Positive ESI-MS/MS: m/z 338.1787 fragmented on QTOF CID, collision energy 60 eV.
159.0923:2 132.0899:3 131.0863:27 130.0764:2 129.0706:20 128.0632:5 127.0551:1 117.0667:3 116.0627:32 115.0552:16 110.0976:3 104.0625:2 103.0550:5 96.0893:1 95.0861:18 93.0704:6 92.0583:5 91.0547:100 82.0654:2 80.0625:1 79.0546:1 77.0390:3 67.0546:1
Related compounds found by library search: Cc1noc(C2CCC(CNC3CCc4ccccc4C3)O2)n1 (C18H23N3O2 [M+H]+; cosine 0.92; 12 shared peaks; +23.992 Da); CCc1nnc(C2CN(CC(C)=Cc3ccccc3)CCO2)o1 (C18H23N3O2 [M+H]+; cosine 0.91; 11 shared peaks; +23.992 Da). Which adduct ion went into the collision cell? [M+H]+. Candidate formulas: C18H27NO3S (+0.8 ppm), C8H23ClF3N9 (-0.8 ppm), C13H28ClN5OS (+3.3 ppm), C14H27NO8 (-6.7 ppm), C14H23N7OS (+8.7 ppm); 31 CHNOPSFCl formulas within 10 ppm. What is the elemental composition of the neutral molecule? C18H27NO3S. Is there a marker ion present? 91.0547 = benzyl/tropylium, 77.0390 = phenyl. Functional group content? methoxy, sulfonamide, benzene ring. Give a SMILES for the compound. COCCC1(CNS(=O)(=O)c2ccc3c(c2)CCCC3)CCC1.
